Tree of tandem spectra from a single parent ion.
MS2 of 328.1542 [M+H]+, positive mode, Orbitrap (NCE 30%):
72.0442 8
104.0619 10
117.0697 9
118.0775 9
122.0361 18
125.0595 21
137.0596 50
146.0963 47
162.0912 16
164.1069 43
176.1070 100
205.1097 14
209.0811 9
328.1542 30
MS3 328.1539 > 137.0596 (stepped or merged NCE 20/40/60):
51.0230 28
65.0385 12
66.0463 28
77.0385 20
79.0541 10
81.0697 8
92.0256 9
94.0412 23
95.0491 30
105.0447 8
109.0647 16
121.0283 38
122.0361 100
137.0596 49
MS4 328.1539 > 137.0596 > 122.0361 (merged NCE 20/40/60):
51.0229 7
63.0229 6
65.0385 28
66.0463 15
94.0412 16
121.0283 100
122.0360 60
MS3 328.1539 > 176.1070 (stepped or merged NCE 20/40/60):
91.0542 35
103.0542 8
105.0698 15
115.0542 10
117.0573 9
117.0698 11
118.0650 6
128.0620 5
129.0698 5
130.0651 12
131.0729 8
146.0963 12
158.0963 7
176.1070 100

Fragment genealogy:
C19H22NO4+ -(C11H13NO2)-> C8H9O2+ -(CH3)-> C7H6O2+
C19H22NO4+ -(C8H8O3)-> C11H14NO+
Which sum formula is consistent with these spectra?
C19H21NO4
Which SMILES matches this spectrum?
N1(C(=O)COc2ccccc2OC)CCOC(c2ccccc2)C1
